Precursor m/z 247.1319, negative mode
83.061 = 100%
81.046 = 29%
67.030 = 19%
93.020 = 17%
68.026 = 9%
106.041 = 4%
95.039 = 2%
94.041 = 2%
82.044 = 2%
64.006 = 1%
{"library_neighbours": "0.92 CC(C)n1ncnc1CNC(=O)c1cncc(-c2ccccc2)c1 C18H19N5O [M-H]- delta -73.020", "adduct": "[M-H]-", "formula": "C11H16N6O", "precursor_ion": "C11H15N6O-", "smiles": "Cc1cc(C(=O)NCc2ncnn2C(C)C)[nH]n1", "instrument": "Bruker timsTOF Pro 2", "collision_energy": "60 eV"}
